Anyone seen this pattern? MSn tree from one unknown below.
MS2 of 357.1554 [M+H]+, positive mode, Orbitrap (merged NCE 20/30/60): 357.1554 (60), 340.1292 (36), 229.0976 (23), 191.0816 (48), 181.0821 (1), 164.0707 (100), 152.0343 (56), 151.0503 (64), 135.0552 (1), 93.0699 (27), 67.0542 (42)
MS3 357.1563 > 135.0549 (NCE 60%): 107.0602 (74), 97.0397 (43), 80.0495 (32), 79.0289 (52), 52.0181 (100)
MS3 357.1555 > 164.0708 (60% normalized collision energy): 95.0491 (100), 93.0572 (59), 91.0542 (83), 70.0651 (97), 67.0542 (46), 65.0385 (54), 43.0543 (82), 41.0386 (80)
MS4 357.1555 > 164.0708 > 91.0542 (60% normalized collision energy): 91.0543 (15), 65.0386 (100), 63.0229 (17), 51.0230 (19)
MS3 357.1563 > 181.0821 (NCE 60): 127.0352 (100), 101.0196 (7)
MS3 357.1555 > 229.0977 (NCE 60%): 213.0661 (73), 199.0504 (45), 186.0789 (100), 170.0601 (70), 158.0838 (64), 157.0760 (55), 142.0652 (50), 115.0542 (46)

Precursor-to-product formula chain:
C18H21N4O4+ -(C11H14N2O3)-> C7H7N2O+
C18H21N4O4+ -(C9H11N3O2)-> C9H10NO2+
C18H21N4O4+ -(C5H8N2O2)-> C13H13N2O2+
FORMULA	C18H20N4O4
SMILES	O=C(N)c1ncoc1C1C2CC1N(C(=O)c1cc(C(C)C)[nH]c(=O)c1)C2
